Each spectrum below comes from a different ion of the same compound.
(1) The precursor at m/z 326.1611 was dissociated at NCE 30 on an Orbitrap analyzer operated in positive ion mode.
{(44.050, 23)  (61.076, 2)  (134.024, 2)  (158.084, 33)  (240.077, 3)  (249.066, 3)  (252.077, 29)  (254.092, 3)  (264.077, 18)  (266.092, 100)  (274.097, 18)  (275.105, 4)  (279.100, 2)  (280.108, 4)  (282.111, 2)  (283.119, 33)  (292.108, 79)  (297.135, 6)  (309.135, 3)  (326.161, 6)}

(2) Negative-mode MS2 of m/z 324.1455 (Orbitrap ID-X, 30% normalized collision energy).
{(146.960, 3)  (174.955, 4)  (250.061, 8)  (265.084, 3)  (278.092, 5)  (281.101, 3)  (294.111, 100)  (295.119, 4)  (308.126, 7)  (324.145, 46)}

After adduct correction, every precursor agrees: 325.1538 from 326.1611 as [M+H]+, 325.1528 from 324.1455 as [M-H]-.
Q: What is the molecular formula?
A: C17H19N5O2
Q: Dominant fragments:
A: from the [M+H]+ precursor, 292.108 C17H14N3O2+; 283.119 C15H15N4O2+; 266.092 C15H12N3O2+; 252.077 C14H10N3O2+; 158.084 C10H10N2+
Q: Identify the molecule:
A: Pixantrone
Q: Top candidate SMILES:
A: NCCNc1ccc(NCCN)c2c1C(=O)c1ccncc1C2=O
